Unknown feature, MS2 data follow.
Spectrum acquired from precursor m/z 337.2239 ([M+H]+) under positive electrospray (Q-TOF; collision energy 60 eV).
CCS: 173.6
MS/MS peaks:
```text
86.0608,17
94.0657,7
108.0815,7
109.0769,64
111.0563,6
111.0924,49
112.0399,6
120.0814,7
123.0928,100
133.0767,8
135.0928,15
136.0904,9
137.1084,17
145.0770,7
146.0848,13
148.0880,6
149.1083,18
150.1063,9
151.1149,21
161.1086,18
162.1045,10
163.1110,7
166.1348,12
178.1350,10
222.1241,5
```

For [M+H]+ the neutral molecule weighs 337.2239 - 1.0073 = 336.2166.
Of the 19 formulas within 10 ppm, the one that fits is C17H28N4O3 (+1.4 ppm, RDBE 6).
Here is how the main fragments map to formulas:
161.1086 C10H13N2+, loss of C7H16N2O3
149.1083 C9H13N2+, loss of C8H16N2O3
146.0848 C9H10N2+, loss of C8H19N2O3
137.1084 C8H13N2+, loss of C9H16N2O3
135.0928 C8H11N2+, loss of C9H18N2O3
123.0928 C7H11N2+, loss of C10H18N2O3
111.0924 C6H11N2+, loss of C11H18N2O3
109.0769 C6H9N2+, loss of C11H20N2O3
86.0608 C4H8NO+, loss of C13H21N3O2
The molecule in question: 1-[1-(oxolan-3-yl)ethyl]-3-[(2R,3S)-2-(1,3,5-trimethyl-1H-pyrazol-4-yl)oxolan-3-yl]urea (C17H28N4O3), SMILES Cc1nn(C)c(C)c1C1OCCC1NC(=O)NC(C)C1CCOC1.
